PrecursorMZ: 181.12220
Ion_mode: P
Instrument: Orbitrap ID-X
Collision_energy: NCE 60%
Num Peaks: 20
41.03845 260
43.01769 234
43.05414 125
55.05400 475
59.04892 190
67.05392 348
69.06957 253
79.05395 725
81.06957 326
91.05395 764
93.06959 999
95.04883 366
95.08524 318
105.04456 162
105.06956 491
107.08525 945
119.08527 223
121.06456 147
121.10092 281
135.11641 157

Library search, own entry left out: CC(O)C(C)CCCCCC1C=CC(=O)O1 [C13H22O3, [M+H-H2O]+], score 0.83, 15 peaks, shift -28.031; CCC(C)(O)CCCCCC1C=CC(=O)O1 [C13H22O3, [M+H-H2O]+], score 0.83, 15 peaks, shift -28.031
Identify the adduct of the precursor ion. [M+H]+
Anyone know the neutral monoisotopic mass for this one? 180.1150
Which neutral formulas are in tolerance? C11H16O2 (-0.6 ppm), C6H17ClN4 (+4.2 ppm)
What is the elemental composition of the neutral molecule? C11H16O2
Formula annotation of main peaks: 107.08525 C8H11+; 105.06956 C8H9+; 95.04883 C6H7O+; 93.06959 C7H9+; 91.05395 C7H7+; 79.05395 C6H7+; 67.05392 C5H7+; 55.05400 C4H7+
Where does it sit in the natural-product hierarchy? Terpenoids > Apocarotenoids > Apocarotenoids (β-)
Functional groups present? lactone
Name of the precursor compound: Dihydroactinidiolide
What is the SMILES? CC1(C)CCCC2(C)OC(=O)C=C12
Isolated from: Nicotiana tabacum, Vitis vinifera, among others
